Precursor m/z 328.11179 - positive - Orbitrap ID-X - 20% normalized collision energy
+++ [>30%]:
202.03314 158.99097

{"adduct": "[M+H]+", "candidate_formulas": "C14H18FN3O3S (-2.4 ppm), C15H19FNO4P (+2.9 ppm), C15H22NO3PS (-3.9 ppm), C22H14FNO (-4.4 ppm); 27 CHNOPSFCl formulas within 5 ppm", "formula": "C14H18FN3O3S", "fragments": "202.03314 C8H9FNO2S+, 158.99097 C6H4FO2S+", "groups": "sulfonamide; benzene ring; aryl fluoride", "smiles": "c1(S(=O)(=O)N(C)Cc2noc(C(C)(C)C)n2)ccc(F)cc1"}
